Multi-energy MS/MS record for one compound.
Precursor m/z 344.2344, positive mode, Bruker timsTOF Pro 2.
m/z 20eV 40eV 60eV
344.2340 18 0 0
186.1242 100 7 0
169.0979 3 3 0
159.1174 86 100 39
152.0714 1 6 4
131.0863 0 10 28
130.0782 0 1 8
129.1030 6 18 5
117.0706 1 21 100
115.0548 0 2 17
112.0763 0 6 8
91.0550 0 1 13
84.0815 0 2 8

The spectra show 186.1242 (C8H16N3O2+) as the strongest signal at low energy, with 117.0706 (C9H9+) taking its place at high energy.
Ion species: [M+H]+
Label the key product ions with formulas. 186.1242 C8H16N3O2+; 159.1174 C12H15+; 131.0863 C10H11+; 129.1030 C6H13N2O+; 117.0706 C9H9+; 115.0548 C9H7+; 91.0550 C7H7+
Give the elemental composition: C20H29N3O2
Structure, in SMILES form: CC(NCC(=O)N1CCCC(C(N)=O)C1)c1ccc2c(c1)CCCC2
